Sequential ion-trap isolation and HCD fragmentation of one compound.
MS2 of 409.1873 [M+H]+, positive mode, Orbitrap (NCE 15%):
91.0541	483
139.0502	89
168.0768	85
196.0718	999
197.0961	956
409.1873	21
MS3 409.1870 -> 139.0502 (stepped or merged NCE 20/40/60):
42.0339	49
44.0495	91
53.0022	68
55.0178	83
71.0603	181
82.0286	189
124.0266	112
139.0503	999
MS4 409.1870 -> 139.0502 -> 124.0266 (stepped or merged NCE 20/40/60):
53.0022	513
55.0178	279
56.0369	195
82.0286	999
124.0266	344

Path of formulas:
C22H25N4O4+ -(C16H18N2O2)-> C6H7N2O2+ -(CH3)-> C5H4N2O2+
Elemental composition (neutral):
C22H24N4O4
Canonical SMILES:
COc1nn(C)cc1C(=O)NCC(=O)NCc1ccc(OCc2ccccc2)cc1
